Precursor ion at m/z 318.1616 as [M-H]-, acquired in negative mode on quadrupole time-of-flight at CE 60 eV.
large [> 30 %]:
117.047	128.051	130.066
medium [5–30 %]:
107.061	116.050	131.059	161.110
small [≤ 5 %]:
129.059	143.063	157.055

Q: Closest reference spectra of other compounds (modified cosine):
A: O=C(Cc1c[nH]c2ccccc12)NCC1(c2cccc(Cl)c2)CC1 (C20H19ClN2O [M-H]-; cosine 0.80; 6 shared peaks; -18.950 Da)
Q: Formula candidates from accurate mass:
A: C14H26ClF4N (-0.4 ppm), C20H21N3O (+1.3 ppm), C15H21F4N3 (+5.4 ppm), C16H27ClFNO2 (-8.0 ppm); 23 CHNOPSFCl formulas within 10 ppm
Q: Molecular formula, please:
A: C20H21N3O
Q: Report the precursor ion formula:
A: C20H20N3O-
Q: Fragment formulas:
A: 130.066 C9H8N-, 128.051 C9H6N-, 117.047 C7H5N2-
Q: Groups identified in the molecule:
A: amide, aniline nitrogen, benzene ring, indole, pyrrolidine
Q: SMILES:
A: O=C(Cc1c[nH]c2ccccc12)Nc1ccccc1N1CCCC1
Q: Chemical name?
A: 2-(1H-indol-3-yl)-N-[2-(pyrrolidin-1-yl)phenyl]acetamide
